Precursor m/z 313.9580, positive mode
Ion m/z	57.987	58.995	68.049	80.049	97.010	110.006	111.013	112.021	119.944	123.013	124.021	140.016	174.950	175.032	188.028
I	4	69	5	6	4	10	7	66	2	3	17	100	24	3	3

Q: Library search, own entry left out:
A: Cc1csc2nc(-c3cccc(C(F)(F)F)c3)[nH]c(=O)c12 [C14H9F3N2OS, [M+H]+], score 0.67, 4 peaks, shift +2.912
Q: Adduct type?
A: [M+H]+
Q: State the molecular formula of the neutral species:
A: C10H8BrN3O2S
Q: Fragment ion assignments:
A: 174.950 C4H4BrN2O+; 140.016 C6H6NOS+; 124.021 C6H6NS+; 112.021 C5H6NS+; 110.006 C5H4NS+
Q: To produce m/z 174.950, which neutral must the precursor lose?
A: C6H5NOS
Q: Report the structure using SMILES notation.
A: c1(Br)cnc(OC2(c3nccs3)COC2)nc1
Q: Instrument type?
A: Orbitrap ID-X
Q: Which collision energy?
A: NCE 60%
